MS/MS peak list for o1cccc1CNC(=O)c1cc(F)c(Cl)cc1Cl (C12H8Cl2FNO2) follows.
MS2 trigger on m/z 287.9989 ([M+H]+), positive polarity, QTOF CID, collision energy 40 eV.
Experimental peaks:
mid, 5-30%:
162.9525
high, >30%:
81.0341 190.9468
CCS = 156.1
